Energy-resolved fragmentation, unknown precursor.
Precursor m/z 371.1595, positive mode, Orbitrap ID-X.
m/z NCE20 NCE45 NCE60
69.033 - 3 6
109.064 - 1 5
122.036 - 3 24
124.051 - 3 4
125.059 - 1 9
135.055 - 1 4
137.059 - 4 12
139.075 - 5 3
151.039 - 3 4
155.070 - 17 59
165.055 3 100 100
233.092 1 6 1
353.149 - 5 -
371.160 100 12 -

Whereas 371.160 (C20H23N2O5+) is the most intense fragment under gentle conditions, 165.055 (C9H9O3+) prevails under harsh ones.
Adduct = [M+H]+
Formula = C20H22N2O5
Smiles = COc1cc(OC)cc(C(=O)Nc2ccc(N3CCCC3=O)c(OC)c2)c1
